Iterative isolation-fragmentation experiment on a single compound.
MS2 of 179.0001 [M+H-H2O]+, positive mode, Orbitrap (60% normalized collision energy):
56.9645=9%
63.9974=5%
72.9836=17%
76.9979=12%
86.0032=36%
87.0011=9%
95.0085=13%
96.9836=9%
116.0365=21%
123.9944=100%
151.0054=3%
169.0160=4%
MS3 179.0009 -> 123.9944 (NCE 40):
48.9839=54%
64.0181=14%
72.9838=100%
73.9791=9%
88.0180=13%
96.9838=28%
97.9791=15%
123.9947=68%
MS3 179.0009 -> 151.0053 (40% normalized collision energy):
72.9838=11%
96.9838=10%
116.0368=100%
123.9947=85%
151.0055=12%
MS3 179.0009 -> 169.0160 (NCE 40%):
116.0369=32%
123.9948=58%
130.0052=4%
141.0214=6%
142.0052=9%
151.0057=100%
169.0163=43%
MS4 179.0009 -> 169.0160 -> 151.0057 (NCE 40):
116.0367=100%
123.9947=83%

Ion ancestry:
C8H4ClN2O+ -(C2HNO)-> C6H3ClN+
C8H4ClN2O+ -(CO)-> C7H4ClN2+
- Formula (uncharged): C8H5ClN2O2
- In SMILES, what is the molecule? O=C(O)c1ncn2cc(Cl)ccc12
